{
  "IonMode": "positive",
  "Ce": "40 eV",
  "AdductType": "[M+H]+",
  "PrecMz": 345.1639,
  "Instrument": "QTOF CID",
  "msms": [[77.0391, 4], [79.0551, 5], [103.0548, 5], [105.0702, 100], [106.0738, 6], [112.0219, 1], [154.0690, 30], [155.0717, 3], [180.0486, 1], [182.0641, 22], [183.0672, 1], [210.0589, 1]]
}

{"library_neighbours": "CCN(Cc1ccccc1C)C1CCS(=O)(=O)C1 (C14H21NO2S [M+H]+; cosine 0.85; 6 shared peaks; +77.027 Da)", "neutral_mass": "344.1558", "formula": "C19H24N2O2S", "fragments": "182.0641 C9H12NOS+; 154.0690 C8H12NS+; 105.0702 C8H9+; 103.0548 C8H7+; 79.0551 C6H7+; 77.0391 C6H5+", "diagnostic_ions": "77.0391 = phenyl", "groups": "amide; benzene ring; thiazole", "smiles": "Cc1ccccc1CN(C)C(=O)Cn1c2c(sc1=O)CC(C)CC2"}
